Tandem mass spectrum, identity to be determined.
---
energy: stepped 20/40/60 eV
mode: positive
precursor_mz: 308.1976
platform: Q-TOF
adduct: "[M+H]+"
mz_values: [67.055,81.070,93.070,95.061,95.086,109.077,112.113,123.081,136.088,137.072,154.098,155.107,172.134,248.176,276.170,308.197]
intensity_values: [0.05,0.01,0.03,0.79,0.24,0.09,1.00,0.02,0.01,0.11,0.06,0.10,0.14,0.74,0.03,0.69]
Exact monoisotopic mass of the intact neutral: 307.1896. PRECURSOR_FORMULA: C16H26N3O3+. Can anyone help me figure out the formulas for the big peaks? 248.176 C14H22N3O+, 172.134 C9H18NO2+, 155.107 C9H15O2+, 137.072 C7H9N2O+, 112.113 C7H14N+, 109.077 C6H9N2+, 95.086 C7H11+, 95.061 C5H7N2+. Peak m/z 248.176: C14H22N3O+. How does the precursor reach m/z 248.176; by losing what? C2H4O2. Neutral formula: C16H25N3O3. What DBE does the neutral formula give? 6. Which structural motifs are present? ester, amide, methoxy, pyrazole. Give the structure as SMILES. COC(=O)C1(NC(=O)CCc2ccnn2C)CCCCCC1.
